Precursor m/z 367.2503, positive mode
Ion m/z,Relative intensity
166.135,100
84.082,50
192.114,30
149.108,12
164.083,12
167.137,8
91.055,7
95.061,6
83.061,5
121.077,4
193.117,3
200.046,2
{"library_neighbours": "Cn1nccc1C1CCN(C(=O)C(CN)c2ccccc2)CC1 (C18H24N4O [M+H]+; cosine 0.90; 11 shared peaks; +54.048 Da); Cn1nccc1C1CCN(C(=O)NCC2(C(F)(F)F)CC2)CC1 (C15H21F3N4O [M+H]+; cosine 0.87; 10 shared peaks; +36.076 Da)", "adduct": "[M+H]+", "neutral_mass": "366.2420", "formula": "C22H30N4O", "fragments": "192.114 C10H14N3O+, 166.135 C9H16N3+, 84.082 C5H10N+", "smiles": "Cn1nccc1C1CCN(C(=O)NC2CCC(Cc3ccccc3)C2)CC1", "instrument": "Bruker timsTOF Pro 2", "collision_energy": "40 eV", "ccs": "182.7"}
